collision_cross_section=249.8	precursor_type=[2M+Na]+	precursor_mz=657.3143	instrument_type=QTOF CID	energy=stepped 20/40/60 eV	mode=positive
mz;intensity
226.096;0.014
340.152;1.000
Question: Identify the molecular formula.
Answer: C18H23NO4
Question: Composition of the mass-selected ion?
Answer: C36H46N2NaO8+
Question: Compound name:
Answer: (3R,4S,5R)-3,4,5-trihydroxy-N-(3-methyl-3-phenylcyclobutyl)cyclohex-1-ene-1-carboxamide
Question: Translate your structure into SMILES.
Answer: CC1(c2ccccc2)CC(NC(=O)C2=CC(O)C(O)C(O)C2)C1
